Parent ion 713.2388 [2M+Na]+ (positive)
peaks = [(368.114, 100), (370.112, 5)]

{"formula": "C18H20ClN3O2", "instrument": "Bruker timsTOF Pro 2", "collision_energy": "stepped 20/40/60 eV", "ccs": "250.7"}
